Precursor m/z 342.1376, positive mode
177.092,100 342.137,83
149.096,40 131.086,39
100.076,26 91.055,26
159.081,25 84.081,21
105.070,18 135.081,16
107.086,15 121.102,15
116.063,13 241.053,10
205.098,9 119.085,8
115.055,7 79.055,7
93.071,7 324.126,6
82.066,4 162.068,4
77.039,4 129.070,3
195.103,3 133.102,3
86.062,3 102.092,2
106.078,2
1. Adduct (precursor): [M+H]+
2. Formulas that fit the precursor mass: C16H23NO5S (+1.8 ppm), C11H18F3N5O4 (-2.2 ppm), C12H16F5N5O (+8.3 ppm); 53 CHNOPSFCl formulas within 10 ppm
3. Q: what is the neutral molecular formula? C16H23NO5S
4. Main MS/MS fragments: 177.092 C11H13O2+; 159.081 C11H11O+; 149.096 C10H13O+; 135.081 C9H11O+; 131.086 C10H11+; 100.076 C5H10NO+; 91.055 C7H7+; 84.081 C5H10N+
5. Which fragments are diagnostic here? 91.055 = benzyl/tropylium
6. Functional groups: carboxylic acid, alcohol, sulfonamide, benzene ring, pyrrolidine
7. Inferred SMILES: Cc1cc(C)c(S(=O)(=O)N2CCC(O)C2C)c(C)c1CC(=O)O
8. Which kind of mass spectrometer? Bruker timsTOF Pro 2
9. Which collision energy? 20/40/60 eV combined
10. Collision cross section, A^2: 171.5
